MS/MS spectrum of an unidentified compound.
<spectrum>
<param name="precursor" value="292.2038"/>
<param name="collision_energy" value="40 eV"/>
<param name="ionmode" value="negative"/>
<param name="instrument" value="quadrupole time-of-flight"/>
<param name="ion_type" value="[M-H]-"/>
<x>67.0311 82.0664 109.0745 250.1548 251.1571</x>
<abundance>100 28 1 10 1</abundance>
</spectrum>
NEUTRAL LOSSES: C3H6 (propene) to 250.1548
FORMULA: C16H27N3O2
GROUPS: amide, pyrazole
SMILES: CC(C)n1nccc1C(=O)NCC1CCOC1C(C)(C)C
